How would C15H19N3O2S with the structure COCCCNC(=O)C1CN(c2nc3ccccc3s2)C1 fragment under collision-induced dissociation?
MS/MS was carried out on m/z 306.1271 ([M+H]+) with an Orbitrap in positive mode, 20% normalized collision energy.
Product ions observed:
INTENSE [> 30 %]: 306.127
MODERATE [5–30 %]: 112.076; 163.032
FAINT [≤ 5 %]: 144.102; 205.043
